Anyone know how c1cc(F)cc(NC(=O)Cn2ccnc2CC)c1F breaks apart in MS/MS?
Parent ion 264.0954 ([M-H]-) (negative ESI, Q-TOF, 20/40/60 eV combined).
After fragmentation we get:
88.0191:50[C6H2N-] 93.0458:36[C5H5N2-] 95.0616:162[C5H7N2-] 107.0615:46[C6H7N2-] 108.0251:82[C6H3FN-] 109.0092:25 125.0290:26 128.0321:309[C6H4F2N-] 135.0563:124[C7H7N2O-] 136.0204:171[C7H3FNO-] 150.0360:154[C8H5FNO-] 154.0111:89[C7H2F2NO-] 215.0499:122[C11H6FN3O-] 224.0821:24[C13H10N3O-] 244.0893:999[C13H11FN3O-] 264.0957:718[C13H12F2N3O-]
Collision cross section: 158.7
